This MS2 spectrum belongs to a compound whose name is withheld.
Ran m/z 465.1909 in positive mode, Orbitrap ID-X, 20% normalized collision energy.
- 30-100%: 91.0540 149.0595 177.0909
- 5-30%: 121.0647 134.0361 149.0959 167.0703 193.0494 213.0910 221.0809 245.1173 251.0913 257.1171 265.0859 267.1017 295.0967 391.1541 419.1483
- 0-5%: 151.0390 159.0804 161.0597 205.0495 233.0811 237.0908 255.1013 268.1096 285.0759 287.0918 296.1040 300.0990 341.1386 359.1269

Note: [M+H-H2O]+ assumed; M = 465.1909 + 17.0033 = 482.1942 Da.
Exam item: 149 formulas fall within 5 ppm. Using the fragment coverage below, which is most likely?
C27H30O8 +0.2 ppm, 100%
C25H32F2O5S +0.7 ppm, 99%
C14H31N10O5PS +1.0 ppm, 99%
Fragment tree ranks C27H30O8 first (+0.2 ppm, RDBE 13).
Candidate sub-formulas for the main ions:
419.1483 C25H23O6+, loss of ethanol (C2H6O)
221.0809 C12H13O4+, loss of C15H16O3
177.0909 C11H13O2+, loss of C16H16O5
149.0595 C9H9O2+, loss of C18H20O5
91.0540 C7H7+, loss of C20H22O7; benzyl/tropylium
Parts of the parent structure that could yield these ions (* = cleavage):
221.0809 *C(*)C(Oc1ccccc1OC)C(=O)OCC
91.0540 *Cc1ccccc1
Correct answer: CCOC(=O)C(Oc1ccccc1OC)C(O)c1cc(OC)c(OCc2ccccc2)c(OC)c1 with formula C27H30O8
